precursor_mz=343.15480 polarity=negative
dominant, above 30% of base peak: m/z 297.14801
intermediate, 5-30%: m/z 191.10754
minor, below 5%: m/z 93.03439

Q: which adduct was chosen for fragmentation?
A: [M+HCOO]-
Q: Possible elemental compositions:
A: C17H24F2S (-0.3 ppm), C19H22O3 (-1.0 ppm), C14H23ClN4O (+1.9 ppm); 15 CHNOPSFCl formulas within 5 ppm
Q: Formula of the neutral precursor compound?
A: C19H22O3
Q: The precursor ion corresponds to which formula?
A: C20H23O5-
Q: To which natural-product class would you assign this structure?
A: Shikimates and Phenylpropanoids / Diarylheptanoids
Q: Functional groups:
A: ketone; phenol; benzene ring
Q: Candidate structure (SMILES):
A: O=C(CCCCc1ccc(O)cc1)CCc1ccc(O)cc1
Q: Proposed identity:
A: Acerogenin G
Q: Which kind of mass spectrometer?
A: Orbitrap ID-X
Q: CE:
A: 20% (normalized)
